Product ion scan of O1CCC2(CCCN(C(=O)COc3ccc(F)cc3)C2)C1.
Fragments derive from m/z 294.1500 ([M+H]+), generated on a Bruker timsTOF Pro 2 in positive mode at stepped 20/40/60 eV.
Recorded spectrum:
peaks:
- [77.0387, 4, "C6H5+"]
- [79.0545, 4, "C6H7+"]
- [81.0700, 5, "C6H9+"]
- [82.0651, 5, "C5H8N+"]
- [84.0808, 9, "C5H10N+"]
- [95.0293, 12, "C6H4F+"]
- [96.0809, 10, "C6H10N+"]
- [97.0450, 6, "C6H6F+"]
- [98.0964, 6, "C6H12N+"]
- [110.0966, 4, "C7H12N+"]
- [112.0757, 7, "C6H10NO+"]
- [113.0833, 4, "C6H11NO+"]
- [125.0398, 9, "C7H6FO+"]
- [126.0914, 11, "C7H12NO+"]
- [140.1072, 15, "C8H14NO+"]
- [142.1228, 4, "C8H16NO+"]
- [154.1226, 4, "C9H16NO+"]
- [155.0942, 13, "C8H13NO2+"]
- [276.1393, 4, "C16H19FNO2+"]
- [294.1506, 100, "C16H21FNO3+"]
